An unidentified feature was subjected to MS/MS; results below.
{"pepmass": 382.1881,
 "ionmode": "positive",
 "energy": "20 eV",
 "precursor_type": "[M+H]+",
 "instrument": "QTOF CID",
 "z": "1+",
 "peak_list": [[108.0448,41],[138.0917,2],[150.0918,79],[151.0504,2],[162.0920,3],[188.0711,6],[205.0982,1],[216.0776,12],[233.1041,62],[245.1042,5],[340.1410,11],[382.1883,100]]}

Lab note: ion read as [M+H]+, so M = 382.1881 - 1.0073 = 381.1808 Da.
Taking C20H23N5O3 from the 59 candidates at 10 ppm (+1.9 ppm error, RDBE 12).
Can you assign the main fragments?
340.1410 C17H18N5O3+, loss of propene (C3H6)
245.1042 C12H13N4O2+, loss of C8H11NO
233.1041 C11H13N4O2+, loss of C9H11NO
216.0776 C11H10N3O2+, loss of C9H14N2O
150.0918 C9H12NO+, loss of C11H12N4O2
108.0448 C6H6NO+, loss of C14H18N4O2
Match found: C20H23N5O3 / c1(-n2nnc(C(=O)NCc3ccc(OCCC)nc3)c2C)ccc(OC)cc1
